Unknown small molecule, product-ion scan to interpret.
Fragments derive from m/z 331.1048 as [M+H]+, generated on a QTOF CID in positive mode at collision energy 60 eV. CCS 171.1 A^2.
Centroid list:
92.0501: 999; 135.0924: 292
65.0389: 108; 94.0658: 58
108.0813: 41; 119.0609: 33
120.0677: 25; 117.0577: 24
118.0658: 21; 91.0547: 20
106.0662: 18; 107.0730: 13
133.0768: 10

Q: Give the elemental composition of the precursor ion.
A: C16H19N4S2+
Q: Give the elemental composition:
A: C16H18N4S2
Q: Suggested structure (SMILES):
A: c1ccsc1-c1nc(CNCc2cccnc2N(C)C)cs1
